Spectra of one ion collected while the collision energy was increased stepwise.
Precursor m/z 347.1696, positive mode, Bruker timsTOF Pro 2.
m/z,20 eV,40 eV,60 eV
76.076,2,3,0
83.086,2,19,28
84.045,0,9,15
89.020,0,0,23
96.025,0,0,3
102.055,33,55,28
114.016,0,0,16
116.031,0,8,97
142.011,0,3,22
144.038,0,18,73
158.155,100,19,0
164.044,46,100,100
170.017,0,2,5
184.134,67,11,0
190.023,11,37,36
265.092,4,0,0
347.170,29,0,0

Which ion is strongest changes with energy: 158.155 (C9H20NO+) at the low end, 164.044 (C5H5F3N3+) at the high end.
{"adduct": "[M+H]+", "fragments": "190.023 C6H3F3N3O+, 184.134 C10H18NO2+, 164.044 C5H5F3N3+, 158.155 C9H20NO+, 102.055 C4H8NO2+, 84.045 C4H6NO+, 83.086 C6H11+", "formula": "C15H21F3N4O2", "smiles": "CC(O)CN(C(=O)Nc1ccc(C(F)(F)F)nn1)C1CCCCC1"}
